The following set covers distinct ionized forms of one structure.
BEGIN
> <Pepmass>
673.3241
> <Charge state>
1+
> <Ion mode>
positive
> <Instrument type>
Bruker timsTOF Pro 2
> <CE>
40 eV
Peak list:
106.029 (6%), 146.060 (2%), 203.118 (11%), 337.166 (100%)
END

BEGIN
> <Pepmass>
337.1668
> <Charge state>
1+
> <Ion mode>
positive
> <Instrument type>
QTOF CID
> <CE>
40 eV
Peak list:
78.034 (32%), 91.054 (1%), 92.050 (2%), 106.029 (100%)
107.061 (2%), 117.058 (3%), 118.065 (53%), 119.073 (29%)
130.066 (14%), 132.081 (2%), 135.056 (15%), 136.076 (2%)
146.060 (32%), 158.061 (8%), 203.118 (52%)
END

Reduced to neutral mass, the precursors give 336.1584 from 673.3241 as [2M+H]+, 336.1595 from 337.1668 as [M+H]+.
FORMULA: C19H20N4O2
FRAGMENTS: from the [2M+H]+ precursor, 337.166 C19H21N4O2+; 203.118 C12H15N2O+; 106.029 C6H4NO+
SMILES: O=C(NCC1CC(=O)N(C2CC2)C1c1cccnc1)c1cccnc1
